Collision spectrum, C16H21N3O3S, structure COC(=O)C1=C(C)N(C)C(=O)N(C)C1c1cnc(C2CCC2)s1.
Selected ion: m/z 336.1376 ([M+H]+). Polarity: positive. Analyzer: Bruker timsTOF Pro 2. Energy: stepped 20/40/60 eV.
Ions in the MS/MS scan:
strong (>30%): 112.022 140.054 165.067 197.093
medium (5-30%): 108.045 336.138
weak (<5%): 67.018 80.050 114.018 142.049
CCS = 179.9
